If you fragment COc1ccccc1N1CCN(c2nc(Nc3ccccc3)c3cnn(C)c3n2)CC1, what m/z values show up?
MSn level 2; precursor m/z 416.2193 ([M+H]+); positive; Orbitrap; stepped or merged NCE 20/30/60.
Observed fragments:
118.0649/0.04 <C8H8N+>
120.0442/0.08 <C7H6NO+>
121.0519/0.05
150.0913/0.04 <C9H12NO+>
224.0929/0.34 <C12H10N5+>
225.1136/0.02
265.1196/0.08 <C14H13N6+>
267.1352/1.00 <C14H15N6+>
293.1512/0.10 <C16H17N6+>
416.2193/0.29 <C23H26N7O+>
